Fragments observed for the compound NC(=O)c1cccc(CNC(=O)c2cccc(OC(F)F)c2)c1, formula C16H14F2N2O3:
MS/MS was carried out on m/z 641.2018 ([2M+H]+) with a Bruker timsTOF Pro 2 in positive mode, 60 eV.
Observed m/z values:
mz = [304.078, 230.061, 256.078, 281.092, 184.076, 134.060, 254.081]
I = [100, 89, 65, 61, 47, 35, 25]
ann = ["C16H12F2NO3+", "", "", "C16H13N2O3+", "C9H11FNO2+", "C8H8NO+", "C15H12NO3+"]
